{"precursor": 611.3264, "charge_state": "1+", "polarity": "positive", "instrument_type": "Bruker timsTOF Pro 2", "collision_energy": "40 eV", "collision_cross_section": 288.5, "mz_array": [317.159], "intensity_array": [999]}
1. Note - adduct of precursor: [2M+Na]+
2. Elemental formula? C14H22N4O3
3. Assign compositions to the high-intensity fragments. 317.159 C14H22N4NaO3+
